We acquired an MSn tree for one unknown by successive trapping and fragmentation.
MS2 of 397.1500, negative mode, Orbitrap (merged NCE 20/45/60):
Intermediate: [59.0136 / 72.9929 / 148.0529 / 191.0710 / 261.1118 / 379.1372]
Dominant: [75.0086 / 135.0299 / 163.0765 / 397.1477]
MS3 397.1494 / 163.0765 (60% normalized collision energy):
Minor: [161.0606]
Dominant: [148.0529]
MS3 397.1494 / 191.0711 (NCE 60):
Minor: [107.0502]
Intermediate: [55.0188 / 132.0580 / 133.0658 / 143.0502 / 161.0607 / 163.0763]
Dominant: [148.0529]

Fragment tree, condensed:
C19H25O9-, minus C9H14O7 gives C10H11O2-
C19H25O9-, minus C8H14O6 gives C11H11O3-
The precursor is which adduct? [M-H]-
Formula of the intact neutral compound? C19H26O9
Can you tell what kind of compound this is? Prenol lipids / Sesquiterpenoids
Structure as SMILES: C=C(COC(=O)C(O)C(O)CO)C12OC1C1(C)C(=CC2=O)C(O)C(O)CC1C
